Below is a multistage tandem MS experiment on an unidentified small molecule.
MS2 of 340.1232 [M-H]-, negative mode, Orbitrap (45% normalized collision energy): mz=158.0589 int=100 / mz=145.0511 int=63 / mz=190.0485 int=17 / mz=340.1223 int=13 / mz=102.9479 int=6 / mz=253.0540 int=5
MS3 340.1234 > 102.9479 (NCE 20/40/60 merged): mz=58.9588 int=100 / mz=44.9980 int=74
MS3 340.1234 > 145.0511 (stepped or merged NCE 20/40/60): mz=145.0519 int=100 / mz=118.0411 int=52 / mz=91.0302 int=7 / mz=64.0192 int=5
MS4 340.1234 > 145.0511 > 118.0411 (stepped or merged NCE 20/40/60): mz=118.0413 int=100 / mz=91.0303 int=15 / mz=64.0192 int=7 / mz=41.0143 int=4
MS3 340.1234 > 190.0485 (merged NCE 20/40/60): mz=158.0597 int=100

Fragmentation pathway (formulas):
C17H18N5OS- -(C10H13NOS)-> C7H5N4- -(CHN)-> C6H4N3-
Q: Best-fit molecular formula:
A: C17H19N5OS
Q: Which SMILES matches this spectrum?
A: c1cnc2ncnc(NCC(c3ccsc3)N3CCOCC3)c2c1
